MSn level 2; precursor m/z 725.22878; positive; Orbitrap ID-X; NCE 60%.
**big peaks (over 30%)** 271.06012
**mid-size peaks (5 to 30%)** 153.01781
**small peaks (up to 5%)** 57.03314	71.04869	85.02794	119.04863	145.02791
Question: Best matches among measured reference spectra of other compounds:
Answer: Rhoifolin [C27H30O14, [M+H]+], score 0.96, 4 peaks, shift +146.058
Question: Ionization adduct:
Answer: [M+H]+
Question: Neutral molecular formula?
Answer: C33H40O18
Question: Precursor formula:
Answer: C33H41O18+
Question: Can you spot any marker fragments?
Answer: 153.01781 = flavonoid A-ring RDA ion (1,3A+)
Question: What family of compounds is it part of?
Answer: Phenylpropanoids and polyketides > Flavonoids > Flavonoid glycosides
Question: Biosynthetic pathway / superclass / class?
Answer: Shikimates and Phenylpropanoids; Flavonoids
Question: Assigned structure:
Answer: CC1OC(OCC2OC(Oc3cc(O)c4c(=O)cc(-c5ccc(O)cc5)oc4c3)C(OC3OC(C)C(O)C(O)C3O)C(O)C2O)C(O)C(O)C1O
Question: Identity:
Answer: Ligustroflavone
Question: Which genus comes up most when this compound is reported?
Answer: Ligustrum
